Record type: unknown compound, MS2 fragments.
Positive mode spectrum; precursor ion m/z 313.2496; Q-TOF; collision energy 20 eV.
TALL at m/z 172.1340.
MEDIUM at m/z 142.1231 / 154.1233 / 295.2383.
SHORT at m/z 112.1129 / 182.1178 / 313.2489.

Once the [M+H]+ adduct is accounted for, M = 313.2496 - 1.0073 = 312.2423 Da.
6 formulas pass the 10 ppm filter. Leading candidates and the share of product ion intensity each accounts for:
C17H32N2O3 +3.3 ppm, 100%
C15H29FN6 -4.6 ppm, 27%
C17H32F4 -5.4 ppm, 0%
C10H29FN8O2 +8.2 ppm, 6%
Unlike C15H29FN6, C17H32N2O3 can explain m/z 172.1340, namely as C9H18NO2+.
With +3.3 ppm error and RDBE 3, C17H32N2O3 fits the fragments better than the alternatives.
Here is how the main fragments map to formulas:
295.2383 C17H31N2O2+, loss of water (H2O)
172.1340 C9H18NO2+, loss of C8H15NO
154.1233 C9H16NO+, loss of C8H17NO2
142.1231 C8H16NO+, loss of C9H17NO2
112.1129 C7H14N+, loss of C10H19NO3
So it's CC(C)CC(CN)CC(=O)OCC(=O)N1C(C)CCCC1C, which fits C17H32N2O3.
